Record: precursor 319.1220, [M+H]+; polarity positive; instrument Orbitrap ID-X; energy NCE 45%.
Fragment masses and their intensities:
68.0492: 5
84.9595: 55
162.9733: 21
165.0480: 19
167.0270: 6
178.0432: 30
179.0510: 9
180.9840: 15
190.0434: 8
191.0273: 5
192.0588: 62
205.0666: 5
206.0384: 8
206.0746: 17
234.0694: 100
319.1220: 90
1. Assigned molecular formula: C15H18N4O2S
2. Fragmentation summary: 234.0694 C11H12N3OS+; 192.0588 C9H10N3S+; 178.0432 C8H8N3S+
3. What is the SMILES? Cc1csc2c(N3CCOC(C(=O)NC4CC4)C3)ncnc12
